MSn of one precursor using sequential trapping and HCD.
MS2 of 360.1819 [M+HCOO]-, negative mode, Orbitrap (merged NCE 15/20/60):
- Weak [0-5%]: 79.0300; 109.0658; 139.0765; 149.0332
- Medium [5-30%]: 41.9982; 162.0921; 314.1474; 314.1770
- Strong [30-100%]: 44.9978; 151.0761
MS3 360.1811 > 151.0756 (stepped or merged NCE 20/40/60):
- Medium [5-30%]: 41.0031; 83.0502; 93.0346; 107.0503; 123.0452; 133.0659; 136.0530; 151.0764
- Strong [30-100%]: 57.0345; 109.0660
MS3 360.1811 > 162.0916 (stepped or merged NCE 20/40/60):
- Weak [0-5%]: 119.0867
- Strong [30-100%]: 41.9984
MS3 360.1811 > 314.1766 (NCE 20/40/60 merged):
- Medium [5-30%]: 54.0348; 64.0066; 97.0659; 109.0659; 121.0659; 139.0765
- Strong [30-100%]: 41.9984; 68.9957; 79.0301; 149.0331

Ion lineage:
C20H26NO5- -(C11H15NO3)-> C9H11O2-
C20H26NO5- -(C10H14O4)-> C10H12NO-
C20H26NO5- -(CH2O2)-> C19H24NO3-
{"formula": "C19H25NO3", "smiles": "CCC(C(=O)NCCC(O)c1cc(C)oc1C)c1ccccc1"}
